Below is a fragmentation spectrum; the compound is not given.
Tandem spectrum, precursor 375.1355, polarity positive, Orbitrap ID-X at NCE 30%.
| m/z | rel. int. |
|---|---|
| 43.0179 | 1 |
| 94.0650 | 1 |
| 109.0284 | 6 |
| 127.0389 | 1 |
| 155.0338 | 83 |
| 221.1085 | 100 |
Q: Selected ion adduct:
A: [M+H]+
Q: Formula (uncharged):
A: C19H19FN2O5
Q: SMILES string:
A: O=c1cc(CO)oc(CN2CCC(c3noc4cc(F)ccc34)CC2)c1O
